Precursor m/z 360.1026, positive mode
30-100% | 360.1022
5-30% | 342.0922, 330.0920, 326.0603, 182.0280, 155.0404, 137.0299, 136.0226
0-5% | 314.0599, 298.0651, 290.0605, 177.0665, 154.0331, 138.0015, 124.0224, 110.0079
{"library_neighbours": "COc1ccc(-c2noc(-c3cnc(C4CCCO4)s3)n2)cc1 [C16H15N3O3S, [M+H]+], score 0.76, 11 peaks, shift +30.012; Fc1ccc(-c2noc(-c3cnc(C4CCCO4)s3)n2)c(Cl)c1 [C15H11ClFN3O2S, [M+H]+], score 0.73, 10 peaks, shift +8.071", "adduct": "[M+H]+", "neutral_mass": "359.0940", "formula": "C17H17N3O4S", "fragments": "342.0922 C17H16N3O3S+, 326.0603 C16H12N3O3S+, 155.0404 C7H9NOS+, 137.0299 C7H7NS+, 136.0226 C7H6NS+", "smiles": "COc1ccc(-c2noc(-c3cnc(C4CCCO4)s3)n2)cc1OC", "instrument": "Bruker timsTOF Pro 2", "collision_energy": "20/40/60 eV combined"}
